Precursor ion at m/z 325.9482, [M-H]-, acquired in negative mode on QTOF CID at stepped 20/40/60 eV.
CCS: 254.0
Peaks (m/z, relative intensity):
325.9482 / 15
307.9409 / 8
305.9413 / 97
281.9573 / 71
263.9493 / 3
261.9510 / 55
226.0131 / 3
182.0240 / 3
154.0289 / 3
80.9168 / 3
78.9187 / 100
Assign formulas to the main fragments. 305.9413 C12H5BrNO4-; 281.9573 C11H6BrFNO2-; 261.9510 C11H5BrNO2-; 182.0240 C11H4NO2-; 78.9187 Br-. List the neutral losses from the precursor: FH (hydrogen fluoride) to 305.9413, CO2 (carbon dioxide) to 281.9573. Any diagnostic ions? 78.9187 = bromide. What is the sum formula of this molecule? C12H7BrFNO4. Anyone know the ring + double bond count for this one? 9. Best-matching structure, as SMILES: O=C(O)c1ccc(F)c(NC(=O)c2coc(Br)c2)c1. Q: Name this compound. 3-(5-bromofuran-3-amido)-4-fluorobenzoic acid.
